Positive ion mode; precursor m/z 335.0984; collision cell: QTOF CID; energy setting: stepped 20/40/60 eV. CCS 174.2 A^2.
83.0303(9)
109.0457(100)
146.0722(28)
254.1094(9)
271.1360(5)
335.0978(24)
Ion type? [M+H]+. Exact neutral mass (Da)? 334.0900. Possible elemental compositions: C15H15FN4O2S (+3.4 ppm), C17H13F3N2O2 (-5.4 ppm), C10H22O10S (-6.7 ppm), C10H18N6O3S2 (+8.8 ppm); 88 CHNOPSFCl formulas within 10 ppm. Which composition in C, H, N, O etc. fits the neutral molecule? C15H15FN4O2S. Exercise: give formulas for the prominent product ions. 109.0457 C7H6F+. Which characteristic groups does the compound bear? nitrile, sulfonamide, benzene ring, pyridine, aryl fluoride. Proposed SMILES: N#Cc1cccnc1NCCNS(=O)(=O)Cc1cccc(F)c1.
